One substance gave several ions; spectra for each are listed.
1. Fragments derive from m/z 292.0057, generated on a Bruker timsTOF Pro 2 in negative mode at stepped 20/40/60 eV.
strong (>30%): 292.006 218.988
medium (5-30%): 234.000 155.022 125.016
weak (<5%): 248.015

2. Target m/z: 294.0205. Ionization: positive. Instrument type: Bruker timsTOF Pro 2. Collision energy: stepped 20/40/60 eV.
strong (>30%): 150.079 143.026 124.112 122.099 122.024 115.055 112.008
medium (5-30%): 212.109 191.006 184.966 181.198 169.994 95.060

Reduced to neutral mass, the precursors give 293.0130 from 292.0057 as [M-H]-; 293.0132 from 294.0205 as [M+H]+.
MolecularFormula: C10H12ClNO5S. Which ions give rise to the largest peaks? from the [M-H]- precursor, 234.000 C8H9ClNO3S-, 218.988 C8H8ClO3S-, 125.016 C7H6Cl-. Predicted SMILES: COc1cc(C)c(S(=O)(=O)NCC(=O)O)cc1Cl.
